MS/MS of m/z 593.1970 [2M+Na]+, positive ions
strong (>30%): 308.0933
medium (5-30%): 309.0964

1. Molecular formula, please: C13H19NO4S
2. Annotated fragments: 308.0933 C13H19NNaO4S+
3. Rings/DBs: 5
4. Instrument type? Bruker timsTOF Pro 2
5. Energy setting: 20 eV
6. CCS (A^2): 229.3
